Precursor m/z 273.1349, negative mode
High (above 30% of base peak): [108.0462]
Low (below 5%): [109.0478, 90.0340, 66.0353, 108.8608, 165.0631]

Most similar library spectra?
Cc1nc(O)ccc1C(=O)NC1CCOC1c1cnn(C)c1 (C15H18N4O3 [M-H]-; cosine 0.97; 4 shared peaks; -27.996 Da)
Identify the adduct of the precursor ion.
[M-H]-
Neutral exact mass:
274.1430
State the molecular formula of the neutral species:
C14H18N4O2
Annotated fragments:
108.0462 C6H6NO-
Hydrogen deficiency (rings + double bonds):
8
Annotated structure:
CCOc1nc(C)ccc1C(=O)N(C)Cc1c[nH]cn1
Instrument:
Bruker timsTOF Pro 2
Energy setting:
60 eV
CCS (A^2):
170.6
